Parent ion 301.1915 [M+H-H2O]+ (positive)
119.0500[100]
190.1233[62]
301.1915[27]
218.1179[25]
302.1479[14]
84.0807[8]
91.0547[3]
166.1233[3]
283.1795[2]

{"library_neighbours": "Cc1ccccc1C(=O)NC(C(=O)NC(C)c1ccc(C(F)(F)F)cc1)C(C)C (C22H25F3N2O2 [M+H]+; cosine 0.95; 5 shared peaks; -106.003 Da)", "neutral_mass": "318.1943", "formula": "C18H26N2O3", "precursor_ion": "C18H25N2O2+", "fragments": "218.1179 C13H16NO2+; 190.1233 C12H16NO+; 119.0500 C8H7O+; 84.0807 C5H10N+", "rdbe": "7", "groups": "amide; alcohol; benzene ring", "smiles": "Cc1ccccc1C(=O)NC(C(=O)NCC(O)C1CC1)C(C)C", "instrument": "Bruker timsTOF Pro 2", "collision_energy": "20 eV", "ccs": "175.9"}
